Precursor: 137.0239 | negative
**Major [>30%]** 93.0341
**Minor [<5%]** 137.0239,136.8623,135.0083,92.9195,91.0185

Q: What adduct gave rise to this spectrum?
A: [M-H]-
Q: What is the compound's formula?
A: C7H6O3
Q: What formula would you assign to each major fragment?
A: 93.0341 C6H5O-
Q: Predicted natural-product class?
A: Shikimates and Phenylpropanoids; Phenolic acids (C6-C1)
Q: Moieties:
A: carboxylic acid; phenol; benzene ring
Q: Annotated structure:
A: O=C(O)c1ccc(O)cc1
Q: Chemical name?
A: 4-HYDROXYBENZOIC ACID
Q: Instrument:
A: Orbitrap ID-X
Q: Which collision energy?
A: 30% (normalized)
